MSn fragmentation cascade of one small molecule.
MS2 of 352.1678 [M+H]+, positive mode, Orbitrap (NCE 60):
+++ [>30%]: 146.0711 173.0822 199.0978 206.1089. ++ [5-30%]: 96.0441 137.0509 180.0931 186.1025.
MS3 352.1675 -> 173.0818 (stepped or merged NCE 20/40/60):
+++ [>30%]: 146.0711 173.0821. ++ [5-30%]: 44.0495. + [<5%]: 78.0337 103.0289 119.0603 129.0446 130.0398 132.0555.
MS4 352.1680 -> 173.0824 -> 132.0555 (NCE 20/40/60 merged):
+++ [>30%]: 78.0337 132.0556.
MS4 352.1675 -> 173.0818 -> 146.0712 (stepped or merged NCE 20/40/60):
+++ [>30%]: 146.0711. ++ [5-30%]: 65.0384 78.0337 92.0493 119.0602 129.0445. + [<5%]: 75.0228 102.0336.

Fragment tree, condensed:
C18H19FN7+ -(C9H10FN3)-> C9H9N4+ -(C2H3N)-> C7H6N3+
C18H19FN7+ -(C9H10FN3)-> C9H9N4+ -(CHN)-> C8H8N3+
{"formula": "C18H18FN7", "smiles": "c1(C2CC2)ncnc(N2CCN(c3ncnc4cnccc34)CC2)c1F"}
